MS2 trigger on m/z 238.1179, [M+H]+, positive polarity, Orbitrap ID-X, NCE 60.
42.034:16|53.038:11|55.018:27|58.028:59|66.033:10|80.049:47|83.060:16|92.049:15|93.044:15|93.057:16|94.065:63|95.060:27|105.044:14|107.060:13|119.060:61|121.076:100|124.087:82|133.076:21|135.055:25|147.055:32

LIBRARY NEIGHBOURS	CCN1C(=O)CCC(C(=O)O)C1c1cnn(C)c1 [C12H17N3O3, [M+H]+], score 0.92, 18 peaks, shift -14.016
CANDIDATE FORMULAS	C6H16ClN7O (+0.6 ppm), C9H17F2N3S (-2.1 ppm), C11H15N3O3 (-3.0 ppm), C11H18ClF2N (+4.4 ppm)
FORMULA	C11H15N3O3
FRAGMENTS	147.055 C8H7N2O+; 124.087 C6H10N3+; 121.076 C7H9N2+; 119.060 C7H7N2+; 95.060 C5H7N2+; 94.065 C6H8N+; 80.049 C5H6N+; 58.028 C2H4NO+
RDBE	6
NAME	1-methyl-2-(1-methyl-1H-pyrazol-4-yl)-6-oxopiperidine-3-carboxylic acid
SMILES	CN1C(=O)CCC(C(=O)O)C1c1cnn(C)c1
